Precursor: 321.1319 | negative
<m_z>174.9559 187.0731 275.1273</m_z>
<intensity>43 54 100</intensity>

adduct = [M+HCOO]-
candidate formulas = C14H19F3O2 (-0.1 ppm), C12H16N6O2 (+0.8 ppm), C12H24N2OS2 (+2.5 ppm), C9H17FN6O3 (-3.3 ppm); 10 CHNOPSFCl formulas within 5 ppm
formula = C12H16N6O2
fragments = 275.1273 C12H15N6O2-
smiles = CC(C)n1nccc1C(=O)Nc1cnn(CC(N)=O)c1
name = N-[1-(carbamoylmethyl)-1H-pyrazol-4-yl]-1-(propan-2-yl)-1H-pyrazole-5-carboxamide
instrument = Orbitrap ID-X
collision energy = merged NCE 20/30/60
